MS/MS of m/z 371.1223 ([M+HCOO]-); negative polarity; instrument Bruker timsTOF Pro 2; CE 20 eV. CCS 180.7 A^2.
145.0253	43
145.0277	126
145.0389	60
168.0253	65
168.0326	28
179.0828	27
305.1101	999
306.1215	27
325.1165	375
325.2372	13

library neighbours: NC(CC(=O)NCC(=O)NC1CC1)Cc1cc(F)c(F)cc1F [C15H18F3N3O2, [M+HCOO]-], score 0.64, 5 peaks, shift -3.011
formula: C16H17F3N2O2
fragments: 325.1165 C16H16F3N2O2-, 305.1101 C16H15F2N2O2-, 145.0277 C7H4F3-
neutral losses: CH2O2 (formic acid from the adduct) to 325.1165
smiles: O=C(Cc1cc(F)c(F)cc1F)NC1CCC(=O)NC1C1CC1
